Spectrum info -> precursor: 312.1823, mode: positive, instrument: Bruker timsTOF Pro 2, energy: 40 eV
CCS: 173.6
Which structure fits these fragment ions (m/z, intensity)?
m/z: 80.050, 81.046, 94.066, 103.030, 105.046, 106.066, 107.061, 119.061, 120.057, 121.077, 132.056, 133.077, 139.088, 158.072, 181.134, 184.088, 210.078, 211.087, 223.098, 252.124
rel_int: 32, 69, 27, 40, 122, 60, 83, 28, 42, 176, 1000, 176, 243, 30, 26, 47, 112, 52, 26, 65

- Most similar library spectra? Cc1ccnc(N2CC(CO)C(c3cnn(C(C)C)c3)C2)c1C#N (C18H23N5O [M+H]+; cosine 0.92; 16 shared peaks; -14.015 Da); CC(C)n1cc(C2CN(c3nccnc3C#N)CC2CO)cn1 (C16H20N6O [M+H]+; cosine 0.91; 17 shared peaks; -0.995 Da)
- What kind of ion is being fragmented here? [M+H]+
- Formula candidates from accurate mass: C17H21N5O (+1.3 ppm), C14H27F2NO2S (+6.3 ppm), C13H27ClFN3O2 (-8.2 ppm), C14H31ClNO2P (-9.9 ppm), C17H26FNOS (+10.0 ppm); 21 CHNOPSFCl formulas within 10 ppm
- Formula: C17H21N5O
- Groups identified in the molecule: alcohol, nitrile, pyridine, pyrrolidine, pyrazole
- What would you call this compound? 2-[(3S,4R)-3-(hydroxymethyl)-4-[1-(propan-2-yl)-1H-pyrazol-4-yl]pyrrolidin-1-yl]pyridine-3-carbonitrile
- Structure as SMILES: CC(C)n1cc(C2CN(c3ncccc3C#N)CC2CO)cn1
